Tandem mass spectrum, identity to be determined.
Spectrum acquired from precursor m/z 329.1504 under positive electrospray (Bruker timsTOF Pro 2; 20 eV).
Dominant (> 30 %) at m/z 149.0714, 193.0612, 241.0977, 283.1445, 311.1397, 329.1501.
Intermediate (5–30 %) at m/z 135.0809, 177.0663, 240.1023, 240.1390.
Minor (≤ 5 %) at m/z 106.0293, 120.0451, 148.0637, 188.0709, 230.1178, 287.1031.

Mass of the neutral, [M+H]+ basis: 329.1504 - 1.0073 = 328.1431 Da
For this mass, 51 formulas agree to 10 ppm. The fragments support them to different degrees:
C11H20N8O2S +0.4 ppm, 82%
C18H20N2O4 +2.5 ppm, 100%
C13H21ClN6O2 +5.1 ppm, 99%
C12H21N6O3P +5.6 ppm, 100%
C11H17FN8O3 +7.2 ppm, 66%
Coverage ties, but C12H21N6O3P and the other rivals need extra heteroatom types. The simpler C18H20N2O4 is right (+2.5 ppm; RDBE 10).
Given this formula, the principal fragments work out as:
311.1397 C18H19N2O3+, loss of water (H2O)
283.1445 C17H19N2O2+, loss of formic acid (or H2O + CO) (CH2O2)
241.0977 C14H13N2O2+, loss of C4H8O2
193.0612 C9H9N2O3+, loss of C9H12O
177.0663 C9H9N2O2+, loss of C9H12O2
149.0714 C8H9N2O+, loss of C10H12O3
135.0809 C9H11O+, loss of C9H10N2O3
These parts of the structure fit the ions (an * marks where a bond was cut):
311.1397 *C(=O)c1ccc(C(=O)NCCOc2ccccc2C(C)C)cn1
283.1445 *c1ccc(C(=O)NCCOc2ccccc2C(C)C)cn1
241.0977 *c1ccc(C(=O)NCCOc2ccccc2*)cn1
193.0612 *CCNC(=O)c1ccc(C(=O)O)nc1
Match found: C18H20N2O4 / CC(C)c1ccccc1OCCNC(=O)c1ccc(C(=O)O)nc1
